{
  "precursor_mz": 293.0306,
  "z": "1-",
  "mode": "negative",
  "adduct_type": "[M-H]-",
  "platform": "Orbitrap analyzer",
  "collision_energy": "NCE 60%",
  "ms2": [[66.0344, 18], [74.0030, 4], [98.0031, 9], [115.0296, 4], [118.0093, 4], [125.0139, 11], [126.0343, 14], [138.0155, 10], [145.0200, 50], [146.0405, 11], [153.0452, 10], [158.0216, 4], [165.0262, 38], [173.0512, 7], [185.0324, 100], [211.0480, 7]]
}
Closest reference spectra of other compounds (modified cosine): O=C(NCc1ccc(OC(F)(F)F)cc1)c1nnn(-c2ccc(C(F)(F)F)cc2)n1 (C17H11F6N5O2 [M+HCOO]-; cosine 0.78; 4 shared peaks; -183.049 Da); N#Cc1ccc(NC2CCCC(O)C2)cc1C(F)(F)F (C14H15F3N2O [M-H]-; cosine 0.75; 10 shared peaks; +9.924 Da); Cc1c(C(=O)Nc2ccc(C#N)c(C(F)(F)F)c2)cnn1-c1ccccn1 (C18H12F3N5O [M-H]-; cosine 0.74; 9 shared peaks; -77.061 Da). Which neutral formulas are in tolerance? C11H10ClF3N2O2 (-1.4 ppm), C8H15N4O2PS2 (+1.6 ppm), C7H11F4N2O4P (-4.7 ppm); 29 CHNOPSFCl formulas within 5 ppm. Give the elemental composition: C11H10ClF3N2O2. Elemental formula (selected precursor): C11H9ClF3N2O2-. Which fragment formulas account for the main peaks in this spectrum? 211.0480 C10H6F3N2-, 185.0324 C8H4F3N2-, 165.0262 C8H3F2N2-, 158.0216 C7H3F3N-, 66.0344 C4H4N-. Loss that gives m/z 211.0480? CH3ClO2. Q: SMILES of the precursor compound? c1(Cl)cc(C(F)(F)F)cnc1N1CCCC1C(=O)O.
